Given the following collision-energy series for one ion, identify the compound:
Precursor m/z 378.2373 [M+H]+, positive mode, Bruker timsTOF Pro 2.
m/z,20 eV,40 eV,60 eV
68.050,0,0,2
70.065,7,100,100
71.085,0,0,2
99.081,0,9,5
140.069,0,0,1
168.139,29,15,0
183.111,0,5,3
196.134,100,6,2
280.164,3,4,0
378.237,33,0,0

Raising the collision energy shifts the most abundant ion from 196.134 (C11H18NO2+) to 70.065 (C4H8N+).
{"fragments": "196.134 C11H18NO2+, 168.139 C10H18NO+, 70.065 C4H8N+", "formula": "C18H30F3N3O2", "smiles": "CC(C)(C)CC(=O)N1CCCC1C(=O)N1CCCN(CC(F)(F)F)CC1"}
